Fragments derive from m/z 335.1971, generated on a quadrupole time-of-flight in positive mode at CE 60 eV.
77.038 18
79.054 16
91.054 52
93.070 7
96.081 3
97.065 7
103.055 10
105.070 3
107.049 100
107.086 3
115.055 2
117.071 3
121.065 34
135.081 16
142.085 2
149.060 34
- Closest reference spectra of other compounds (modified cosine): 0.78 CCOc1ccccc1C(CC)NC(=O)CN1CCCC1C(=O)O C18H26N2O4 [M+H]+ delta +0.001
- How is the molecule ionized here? [M+H]+
- Which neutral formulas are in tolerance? C11H26N8O2S (-0.4 ppm), C18H26N2O4 (+1.7 ppm), C17H31ClO4 (-3.8 ppm), C13H27ClN6O2 (+4.3 ppm), C16H25F3N2O2 (+9.0 ppm); 28 CHNOPSFCl formulas within 10 ppm
- Best-fit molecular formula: C18H26N2O4
- Ion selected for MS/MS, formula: C18H27N2O4+
- Assign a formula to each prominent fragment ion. 149.060 C9H9O2+, 107.049 C7H7O+, 91.054 C7H7+
- SMILES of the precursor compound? CCOc1ccccc1CCC(=O)NCC1(C(N)=O)CCOCC1
- Name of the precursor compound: 4-{[3-(2-ethoxyphenyl)propanamido]methyl}oxane-4-carboxamide
